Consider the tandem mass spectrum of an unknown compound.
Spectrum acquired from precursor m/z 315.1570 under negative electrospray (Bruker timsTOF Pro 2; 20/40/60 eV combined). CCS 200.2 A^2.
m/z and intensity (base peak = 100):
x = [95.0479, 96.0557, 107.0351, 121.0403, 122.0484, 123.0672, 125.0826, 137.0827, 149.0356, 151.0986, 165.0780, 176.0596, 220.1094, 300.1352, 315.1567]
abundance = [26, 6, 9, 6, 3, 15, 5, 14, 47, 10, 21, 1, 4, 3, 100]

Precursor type [M-H]-; M(neutral) = 315.1570 + 1.0073 = 316.1643 Da.
Accurate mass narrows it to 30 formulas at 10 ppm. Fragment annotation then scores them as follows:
C10H21ClN10 +1.1 ppm, 100%
C15H20N6O2 -1.6 ppm, 100%
C12H21FN6O3 -5.2 ppm, 100%
Tie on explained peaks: C15H20N6O2 vs C10H21ClN10. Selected C15H20N6O2 at -1.6 ppm, RDBE 9.
Product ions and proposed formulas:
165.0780 C7H9N4O-, loss of C8H10N2O
151.0986 C7H11N4-, loss of C8H8N2O2
149.0356 C7H5N2O2-, loss of C8H14N4
137.0827 C6H9N4-, loss of C9H10N2O2
123.0672 C5H7N4-, loss of C10H12N2O2
121.0403 C6H5N2O-, loss of C9H14N4O
107.0351 C4H3N4-, loss of C11H16N2O2
Correct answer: COc1ccc(NC(=O)C2Cn3c(C)nnc3CN2C)c(C)n1 with formula C15H20N6O2
